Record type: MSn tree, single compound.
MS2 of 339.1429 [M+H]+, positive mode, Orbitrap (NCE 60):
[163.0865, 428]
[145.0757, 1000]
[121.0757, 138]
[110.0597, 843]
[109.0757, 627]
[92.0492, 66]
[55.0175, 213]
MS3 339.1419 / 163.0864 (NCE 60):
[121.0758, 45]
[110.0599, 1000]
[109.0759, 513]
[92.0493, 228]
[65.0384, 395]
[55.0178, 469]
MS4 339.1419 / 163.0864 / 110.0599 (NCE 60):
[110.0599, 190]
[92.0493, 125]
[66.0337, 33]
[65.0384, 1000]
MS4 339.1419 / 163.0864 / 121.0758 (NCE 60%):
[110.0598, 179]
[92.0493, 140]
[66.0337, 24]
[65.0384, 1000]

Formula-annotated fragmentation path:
C16H18F3N4O+, minus C7H7F3N2 gives C9H11N2O+, minus C3H3N gives C6H8NO+
C16H18F3N4O+, minus C7H7F3N2 gives C9H11N2O+, minus C2H2O gives C7H9N2+
Which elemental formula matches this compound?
C16H17F3N4O
Structure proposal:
Cc1ccnc(NC(=O)CCn2nc(C(F)(F)F)cc2C2CC2)c1
Library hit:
3-[5-cyclopropyl-3-(trifluoromethyl)-1H-pyrazol-1-yl]-N-(4-methyl-2-pyridinyl)propanamide
